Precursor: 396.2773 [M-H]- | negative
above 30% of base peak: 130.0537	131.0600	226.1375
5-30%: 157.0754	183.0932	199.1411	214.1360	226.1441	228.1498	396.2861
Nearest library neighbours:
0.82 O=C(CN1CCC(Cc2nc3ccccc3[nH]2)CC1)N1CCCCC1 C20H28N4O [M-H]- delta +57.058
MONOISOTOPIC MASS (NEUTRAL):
397.2842
Possible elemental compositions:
C23H35N5O (+1.0 ppm), C18H41FN3O3P (-6.0 ppm), C19H41ClFN3O2 (-6.4 ppm), C17H40ClN5O3 (+6.6 ppm), C23H40FNOS (+7.8 ppm); 19 CHNOPSFCl formulas within 10 ppm
Write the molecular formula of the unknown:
C23H35N5O
Top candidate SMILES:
CC(C)N1CCC(NC(=O)CN2CCC(Cc3nc4ccccc4[nH]3)CC2)CC1
Instrument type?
Bruker timsTOF Pro 2
CE:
60 eV
CCS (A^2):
196.9
